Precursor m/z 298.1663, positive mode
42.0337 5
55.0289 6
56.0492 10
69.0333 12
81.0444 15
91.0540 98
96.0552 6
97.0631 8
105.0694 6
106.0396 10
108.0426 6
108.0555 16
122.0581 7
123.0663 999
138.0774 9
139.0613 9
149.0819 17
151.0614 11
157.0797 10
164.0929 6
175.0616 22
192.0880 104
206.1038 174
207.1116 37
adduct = [M+H]+
candidate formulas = C16H19N5O (+0.2 ppm), C16H27NS2 (+1.8 ppm), C8H23N7O3S (+2.4 ppm); 9 CHNOPSFCl formulas within 5 ppm
formula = C16H19N5O
precursor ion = C16H20N5O+
neutral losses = C7H8 (toluene) to 206.1038
diagnostic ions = 91.0540 = benzyl/tropylium
rdbe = 10
smiles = Cn1ncc(-c2noc(C(C)(C)Cc3ccccc3)n2)c1N
instrument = Orbitrap ID-X
collision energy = NCE 60%
